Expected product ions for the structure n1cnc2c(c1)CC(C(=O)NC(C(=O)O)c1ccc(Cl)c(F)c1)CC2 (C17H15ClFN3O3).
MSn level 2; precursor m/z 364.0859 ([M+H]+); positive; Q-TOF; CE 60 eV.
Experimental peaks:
77.040 (152), 79.055 (231), 92.050 (22), 95.030 (35, C6H4F+), 104.051 (46), 106.066 (332), 118.053 (165, C7H6N2+), 119.061 (63, C7H7N2+), 131.006 (35, C6H5ClF+), 131.061 (413), 133.077 (999, C8H9N2+), 143.006 (111, C7H5ClF+), 158.017 (36, C7H6ClFN+), 159.001 (21, C7H5ClFO+)
